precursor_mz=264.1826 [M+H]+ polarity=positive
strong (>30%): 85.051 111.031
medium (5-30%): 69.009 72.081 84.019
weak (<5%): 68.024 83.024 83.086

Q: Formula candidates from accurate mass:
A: C10H22FN5O2 (-1.6 ppm), C13H21N5O (+2.7 ppm), C11H26N3O2P (-3.6 ppm), C12H26ClN3O (-4.2 ppm), C12H25NO5 (+7.8 ppm); 6 CHNOPSFCl formulas within 10 ppm
Q: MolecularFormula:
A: C13H21N5O
Q: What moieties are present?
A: urea
Q: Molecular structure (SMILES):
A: CC1CC1NC(=O)Nc1ncn(C2CCCCC2)n1
Q: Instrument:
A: Bruker timsTOF Pro 2
Q: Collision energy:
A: 60 eV
Q: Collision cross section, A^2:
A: 167.1
